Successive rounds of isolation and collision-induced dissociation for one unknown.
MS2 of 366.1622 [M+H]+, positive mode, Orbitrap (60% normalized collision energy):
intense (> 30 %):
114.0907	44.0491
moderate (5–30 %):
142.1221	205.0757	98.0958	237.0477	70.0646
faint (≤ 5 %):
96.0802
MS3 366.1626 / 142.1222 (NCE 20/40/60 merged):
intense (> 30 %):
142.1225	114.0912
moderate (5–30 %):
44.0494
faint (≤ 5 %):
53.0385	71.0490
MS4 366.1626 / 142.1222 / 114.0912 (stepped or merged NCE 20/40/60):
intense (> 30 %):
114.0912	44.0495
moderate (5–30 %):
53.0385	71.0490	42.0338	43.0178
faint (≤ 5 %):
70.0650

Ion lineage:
C21H24N3OS+, minus C13H8N2S gives C8H16NO+, minus C2H4 gives C6H12NO+
formula	C21H23N3OS
class	Benzothiazines / Phenothiazines
name	periciazine
smiles	N#Cc1ccc2c(c1)N(CCCN1CCC(O)CC1)c1ccccc1S2
